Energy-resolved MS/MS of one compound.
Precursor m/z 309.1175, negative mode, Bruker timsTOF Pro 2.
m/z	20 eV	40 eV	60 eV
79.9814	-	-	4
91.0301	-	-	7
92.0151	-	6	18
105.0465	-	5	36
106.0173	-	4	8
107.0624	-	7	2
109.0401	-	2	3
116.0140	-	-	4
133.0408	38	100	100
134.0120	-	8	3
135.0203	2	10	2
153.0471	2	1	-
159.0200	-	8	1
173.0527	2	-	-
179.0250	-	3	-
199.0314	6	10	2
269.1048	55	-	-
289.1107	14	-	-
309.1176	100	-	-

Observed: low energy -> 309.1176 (C14H15F2N4O2-) base peak; high energy -> 133.0408 (C7H5N2O-) base peak.
Precursor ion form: [M-H]-
Give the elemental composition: C14H16F2N4O2
Give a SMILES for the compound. c1(OCC(F)F)cccc(NC(=O)N2CCC(C#N)CC2)n1
Best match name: 4-cyano-N-[6-(2,2-difluoroethoxy)pyridin-2-yl]piperidine-1-carboxamide
